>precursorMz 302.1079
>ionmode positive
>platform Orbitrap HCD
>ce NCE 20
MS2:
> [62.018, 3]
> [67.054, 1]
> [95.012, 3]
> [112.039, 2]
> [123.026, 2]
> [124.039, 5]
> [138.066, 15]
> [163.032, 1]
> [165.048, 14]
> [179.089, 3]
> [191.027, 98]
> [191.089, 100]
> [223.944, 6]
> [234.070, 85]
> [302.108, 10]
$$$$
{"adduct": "[M+H]+", "neutral_mass": "301.0997", "formula": "C14H15N5OS", "precursor_ion": "C14H16N5OS+", "fragments": "234.070 C11H12N3OS+; 191.027 C9H7N2OS+; 138.066 C6H8N3O+", "rdbe": "10", "smiles": "Cc1nc(-n2cccc2)sc1C(=O)NCCn1cccn1"}
